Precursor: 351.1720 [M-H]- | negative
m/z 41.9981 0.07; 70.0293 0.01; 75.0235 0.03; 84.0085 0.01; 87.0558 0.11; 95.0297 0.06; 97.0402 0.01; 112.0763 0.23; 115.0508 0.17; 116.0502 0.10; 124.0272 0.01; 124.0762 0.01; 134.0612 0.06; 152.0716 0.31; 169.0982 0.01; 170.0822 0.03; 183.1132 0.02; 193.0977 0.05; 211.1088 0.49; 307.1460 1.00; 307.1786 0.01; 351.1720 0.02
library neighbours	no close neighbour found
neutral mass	352.1798
candidate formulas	C16H27F3N2OS (-1.0 ppm), C18H25FN2O4 (-1.6 ppm), C19H26F2N2S (+2.3 ppm), C11H22F2N8O3 (+2.8 ppm), C15H26F2N2O5 (-4.8 ppm); 24 CHNOPSFCl formulas within 5 ppm
formula	C18H25FN2O4
diagnostic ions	41.9981 = cyanate
groups	amide; alcohol; benzene ring; aryl fluoride
smiles	CC(O)C(NC(=O)C1CCCC1)C(=O)NCC(O)c1ccccc1F
instrument	Orbitrap ID-X
collision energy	stepped or merged NCE 15/20/60
